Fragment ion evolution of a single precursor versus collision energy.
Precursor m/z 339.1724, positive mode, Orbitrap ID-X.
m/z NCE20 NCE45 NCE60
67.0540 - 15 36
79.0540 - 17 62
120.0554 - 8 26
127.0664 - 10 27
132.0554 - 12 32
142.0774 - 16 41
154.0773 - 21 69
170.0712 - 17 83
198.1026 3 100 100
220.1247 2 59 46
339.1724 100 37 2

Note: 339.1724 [C18H20FN6+] is the top peak at low CE, replaced by 198.1026 [C12H12N3+] once the energy is high.
- PRECURSOR_TYPE: [M+H]+
- What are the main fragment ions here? 220.1247 C12H15FN3+, 198.1026 C12H12N3+, 170.0712 C10H8N3+, 154.0773 C7H9FN3+, 142.0774 C6H9FN3+, 132.0554 C7H6N3+, 127.0664 C6H8FN2+, 120.0554 C6H6N3+
- Composition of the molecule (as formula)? C18H19FN6
- SMILES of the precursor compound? n1cnc(CC)c(F)c1N1CCC2CN(c3ccc(C#N)cn3)CC21
- Chemical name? 6-[1-(6-ethyl-5-fluoropyrimidin-4-yl)-octahydropyrrolo[3,4-b]pyrrol-5-yl]pyridine-3-carbonitrile
